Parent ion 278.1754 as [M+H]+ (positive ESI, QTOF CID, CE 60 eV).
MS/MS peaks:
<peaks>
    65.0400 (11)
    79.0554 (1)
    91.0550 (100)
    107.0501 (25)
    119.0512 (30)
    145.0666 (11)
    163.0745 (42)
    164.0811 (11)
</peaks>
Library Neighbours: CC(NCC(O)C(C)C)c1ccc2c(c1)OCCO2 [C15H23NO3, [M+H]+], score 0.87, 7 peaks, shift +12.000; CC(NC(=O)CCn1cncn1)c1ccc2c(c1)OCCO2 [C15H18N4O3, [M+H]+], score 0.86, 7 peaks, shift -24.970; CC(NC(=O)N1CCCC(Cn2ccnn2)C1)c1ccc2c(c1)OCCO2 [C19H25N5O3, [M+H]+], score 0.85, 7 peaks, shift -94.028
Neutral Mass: 277.1678
Formula: C16H23NO3
Fragments: 145.0666 C10H9O+; 119.0512 C8H7O+; 107.0501 C7H7O+; 91.0550 C7H7+; 65.0400 C5H5+
Diagnostic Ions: 91.0550 = benzyl/tropylium
Smiles: CC(NC1CCC(O)CC1)c1ccc2c(c1)OCCO2
Name: (1s,4s)-4-{[1-(2,3-dihydro-1,4-benzodioxin-6-yl)ethyl]amino}cyclohexan-1-ol
